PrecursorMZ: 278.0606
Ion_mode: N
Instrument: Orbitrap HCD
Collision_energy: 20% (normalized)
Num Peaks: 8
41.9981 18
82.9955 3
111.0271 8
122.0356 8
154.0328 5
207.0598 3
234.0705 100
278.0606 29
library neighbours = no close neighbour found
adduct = [M-H]-
formula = C12H13N3O3S
smiles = c1(C)cc(C(=O)Nc2cnn(CC(=O)O)c2)sc1C
